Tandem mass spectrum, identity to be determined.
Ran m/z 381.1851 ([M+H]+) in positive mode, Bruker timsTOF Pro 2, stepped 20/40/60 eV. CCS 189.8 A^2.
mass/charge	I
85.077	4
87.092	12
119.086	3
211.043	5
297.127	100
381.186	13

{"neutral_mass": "380.1770", "formula": "C19H28N2O4S", "smiles": "CC1(C)Cc2cccc(S(=O)(=O)N3CCN(C(=O)C(C)(C)C)CC3)c2O1"}
